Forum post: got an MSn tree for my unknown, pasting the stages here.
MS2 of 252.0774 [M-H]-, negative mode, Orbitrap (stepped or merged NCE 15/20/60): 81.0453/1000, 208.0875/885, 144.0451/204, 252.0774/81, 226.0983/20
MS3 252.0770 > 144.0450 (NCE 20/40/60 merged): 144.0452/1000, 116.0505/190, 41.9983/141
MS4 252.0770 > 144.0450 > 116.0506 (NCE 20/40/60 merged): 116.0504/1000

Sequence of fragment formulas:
C14H10N3O2- -(C5H4N2O)-> C9H6NO- -(CO)-> C8H6N-
- Which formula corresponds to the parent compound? C14H11N3O2
- Best-matching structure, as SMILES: Cc1nccn1-c1cc(C(=O)O)c2ccccc2n1
- Common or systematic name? 2-(2-methyl-1H-imidazol-1-yl)quinoline-4-carboxylic acid
